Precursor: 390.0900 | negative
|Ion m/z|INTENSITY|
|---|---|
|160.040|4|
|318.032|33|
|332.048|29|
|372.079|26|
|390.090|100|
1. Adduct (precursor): [M-H]-
2. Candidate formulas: C14H19F5NO4P (+0.2 ppm), C18H19Cl2N5O (+1.6 ppm), C18H15F2N3O5 (-1.8 ppm), C17H21F3NO2PS (-2.5 ppm), C20H19ClFNO4 (-3.5 ppm); 80 CHNOPSFCl formulas within 5 ppm
3. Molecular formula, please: C20H19ClFNO4
4. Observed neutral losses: H2O (water) to 372.079
5. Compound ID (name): Tonabersat
6. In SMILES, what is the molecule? CC(=O)c1ccc2c(c1)C(NC(=O)c1ccc(F)c(Cl)c1)C(O)C(C)(C)O2
7. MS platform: Orbitrap ID-X
8. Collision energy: 20% (normalized)
